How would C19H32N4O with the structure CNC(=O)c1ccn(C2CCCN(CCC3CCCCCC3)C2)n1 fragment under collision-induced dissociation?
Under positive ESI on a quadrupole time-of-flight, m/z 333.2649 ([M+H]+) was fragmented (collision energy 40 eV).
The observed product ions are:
84.082 108
98.097 486
192.113 23
208.207 999
